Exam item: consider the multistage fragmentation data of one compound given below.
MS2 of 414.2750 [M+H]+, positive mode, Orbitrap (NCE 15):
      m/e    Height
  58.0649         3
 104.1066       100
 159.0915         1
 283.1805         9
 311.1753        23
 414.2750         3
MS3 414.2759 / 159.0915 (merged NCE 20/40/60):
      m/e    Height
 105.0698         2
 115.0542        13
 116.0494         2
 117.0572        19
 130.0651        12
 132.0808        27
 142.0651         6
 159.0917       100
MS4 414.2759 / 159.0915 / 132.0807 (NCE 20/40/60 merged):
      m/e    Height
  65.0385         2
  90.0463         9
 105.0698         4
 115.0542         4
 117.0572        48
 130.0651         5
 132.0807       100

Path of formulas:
C24H36N3O3+, minus C14H25NO3 gives C10H11N2+, minus CHN gives C9H10N+
formula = C24H35N3O3
class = Carboxylic acids and derivatives / Amino acids, peptides, and analogues
name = N-(3-ETHOXYPROPYL)-3-(1H-INDOL-3-YL)-2-[(4-METHYLCYCLOHEXYL)FORMAMIDO]PROPANAMIDE
smiles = CCOCCCNC(=O)C(Cc1c[nH]c2ccccc12)NC(=O)C1CCC(C)CC1
